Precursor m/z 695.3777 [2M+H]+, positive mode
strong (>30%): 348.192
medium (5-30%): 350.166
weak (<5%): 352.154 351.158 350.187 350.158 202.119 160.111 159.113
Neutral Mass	347.1845
Formula	C18H25N3O4
Smiles	CNC(=O)CC1CN(C(=O)NCc2ccc3c(c2)CCOC3)CC1O
Instrument	Bruker timsTOF Pro 2
Collision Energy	20 eV
Ccs	248.5
